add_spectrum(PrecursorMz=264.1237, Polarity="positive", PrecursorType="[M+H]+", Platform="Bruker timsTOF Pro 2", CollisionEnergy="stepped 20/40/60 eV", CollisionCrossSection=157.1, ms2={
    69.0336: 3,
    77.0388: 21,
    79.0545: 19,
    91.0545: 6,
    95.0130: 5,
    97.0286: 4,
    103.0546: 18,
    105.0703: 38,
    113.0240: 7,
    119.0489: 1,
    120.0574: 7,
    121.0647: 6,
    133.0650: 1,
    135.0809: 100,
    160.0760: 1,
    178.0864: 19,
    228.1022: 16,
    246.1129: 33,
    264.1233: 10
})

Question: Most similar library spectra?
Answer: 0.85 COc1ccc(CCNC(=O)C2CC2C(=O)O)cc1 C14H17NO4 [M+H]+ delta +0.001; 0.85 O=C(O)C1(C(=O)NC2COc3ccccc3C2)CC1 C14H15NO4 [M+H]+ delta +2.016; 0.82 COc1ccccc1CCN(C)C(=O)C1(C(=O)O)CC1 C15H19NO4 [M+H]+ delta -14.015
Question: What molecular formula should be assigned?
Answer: C14H17NO4
Question: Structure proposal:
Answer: COc1ccccc1CCNC(=O)C1(C(=O)O)CC1
Question: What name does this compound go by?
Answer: 1-{[2-(2-methoxyphenyl)ethyl]carbamoyl}cyclopropane-1-carboxylic acid
